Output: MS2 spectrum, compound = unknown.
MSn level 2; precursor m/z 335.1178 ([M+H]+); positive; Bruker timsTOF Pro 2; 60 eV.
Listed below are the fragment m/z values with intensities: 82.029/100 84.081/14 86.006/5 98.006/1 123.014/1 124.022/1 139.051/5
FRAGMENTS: 139.051 C6H7N2O2+; 86.006 C3H4NS+; 84.081 C5H10N+; 82.029 C4H4NO+
FORMULA: C15H18N4O3S
GROUPS: amide; piperidine; thiazole; pyrimidine
SMILES: Cn1c(=O)ccn(CC(=O)N2CCCCC2c2nccs2)c1=O
